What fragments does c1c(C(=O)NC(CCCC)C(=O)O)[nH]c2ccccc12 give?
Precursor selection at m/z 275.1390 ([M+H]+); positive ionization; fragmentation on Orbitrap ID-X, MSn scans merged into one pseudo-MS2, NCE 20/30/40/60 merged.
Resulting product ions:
86.0960:17 89.0384:100 116.0493:28 144.0442:100
